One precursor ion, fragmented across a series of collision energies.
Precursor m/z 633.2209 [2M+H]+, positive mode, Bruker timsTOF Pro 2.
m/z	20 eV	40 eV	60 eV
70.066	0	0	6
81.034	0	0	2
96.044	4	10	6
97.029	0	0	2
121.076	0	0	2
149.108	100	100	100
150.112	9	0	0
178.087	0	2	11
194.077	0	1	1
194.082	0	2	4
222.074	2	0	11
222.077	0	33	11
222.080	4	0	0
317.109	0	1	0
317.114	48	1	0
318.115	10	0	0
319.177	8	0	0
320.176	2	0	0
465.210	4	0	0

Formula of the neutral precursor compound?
C16H16N2O5
Proposed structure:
O=C(O)C1CCCN1C(=O)c1ccc(Cn2ccccc2=O)o1
